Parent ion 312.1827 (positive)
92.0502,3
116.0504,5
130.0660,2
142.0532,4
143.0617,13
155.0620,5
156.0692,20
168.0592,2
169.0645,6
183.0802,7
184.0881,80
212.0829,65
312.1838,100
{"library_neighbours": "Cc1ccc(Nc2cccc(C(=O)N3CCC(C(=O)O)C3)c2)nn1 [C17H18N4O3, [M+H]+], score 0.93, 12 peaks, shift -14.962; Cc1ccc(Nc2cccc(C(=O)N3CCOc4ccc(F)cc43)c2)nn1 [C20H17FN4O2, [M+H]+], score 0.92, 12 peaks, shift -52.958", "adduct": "[M+H]+", "neutral_mass": "311.1746", "candidate_formulas": "C17H21N5O (+2.6 ppm), C13H27ClFN3O2 (-6.9 ppm), C14H31ClNO2P (-8.6 ppm), C11H26ClN5O3 (+9.7 ppm); 20 CHNOPSFCl formulas within 10 ppm", "formula": "C17H21N5O", "precursor_ion": "C17H22N5O+", "groups": "amide, primary amine, aniline nitrogen, benzene ring, pyrrolidine", "smiles": "Cc1ccc(Nc2cccc(C(=O)N3CCC(CN)C3)c2)nn1", "instrument": "Bruker timsTOF Pro 2", "collision_energy": "20/40/60 eV combined", "ccs": "172.4"}
